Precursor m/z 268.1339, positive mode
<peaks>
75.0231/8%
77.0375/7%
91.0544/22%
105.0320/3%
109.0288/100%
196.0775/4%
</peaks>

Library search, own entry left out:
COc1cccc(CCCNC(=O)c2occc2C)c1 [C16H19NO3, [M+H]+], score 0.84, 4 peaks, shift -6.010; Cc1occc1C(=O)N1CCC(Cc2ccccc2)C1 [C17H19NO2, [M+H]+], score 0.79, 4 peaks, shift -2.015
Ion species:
[M+H-H2O]+
Exact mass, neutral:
285.1365
Possible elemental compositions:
C12H22F3NOS (-0.8 ppm), C17H19NO3 (+2.4 ppm), C11H21F2NO5 (-5.6 ppm); 23 CHNOPSFCl formulas within 10 ppm
Assigned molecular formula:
C17H19NO3
What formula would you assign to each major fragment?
196.0775 C13H10NO+; 109.0288 C6H5O2+; 91.0544 C7H7+; 77.0375 C6H5+; 75.0231 C6H3+
Which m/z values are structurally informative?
91.0544 = benzyl/tropylium, 77.0375 = phenyl
Propose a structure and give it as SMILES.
Cc1ccc(C(=O)N2CC(C)OC(c3ccccc3)C2)o1
Give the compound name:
2-methyl-4-(5-methylfuran-2-carbonyl)-6-phenylmorpholine
MS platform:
Bruker timsTOF Pro 2
Collision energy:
60 eV
CCS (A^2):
162.0
